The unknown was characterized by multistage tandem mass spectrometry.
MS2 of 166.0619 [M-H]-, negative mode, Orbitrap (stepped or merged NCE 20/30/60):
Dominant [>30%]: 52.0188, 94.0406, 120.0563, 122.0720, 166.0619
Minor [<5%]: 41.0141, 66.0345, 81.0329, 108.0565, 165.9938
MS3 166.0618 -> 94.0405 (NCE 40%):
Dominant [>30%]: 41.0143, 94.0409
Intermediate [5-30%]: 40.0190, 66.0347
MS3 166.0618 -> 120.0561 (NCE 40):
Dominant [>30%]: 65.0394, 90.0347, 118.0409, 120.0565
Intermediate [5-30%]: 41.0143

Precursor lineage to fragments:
C7H8N3O2- -(C3H4O2)-> C4H4N3-
C7H8N3O2- -(CH2O2)-> C6H6N3-
Question: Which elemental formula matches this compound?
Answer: C7H9N3O2
Question: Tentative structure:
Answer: O=C(O)C1CCCc2ncnn21
